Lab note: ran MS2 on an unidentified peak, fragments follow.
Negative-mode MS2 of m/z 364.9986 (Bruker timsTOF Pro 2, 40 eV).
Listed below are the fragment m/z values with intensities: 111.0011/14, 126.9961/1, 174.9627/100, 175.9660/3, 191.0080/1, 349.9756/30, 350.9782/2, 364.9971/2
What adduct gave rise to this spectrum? [M-H]-
What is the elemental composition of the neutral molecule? C13H10ClF3N2O3S
List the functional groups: methoxy, aniline nitrogen, sulfonamide, benzene ring, pyridine, trifluoromethyl, aryl chloride
Please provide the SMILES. COc1ccc(NS(=O)(=O)c2ccc(Cl)cc2)c(C(F)(F)F)n1
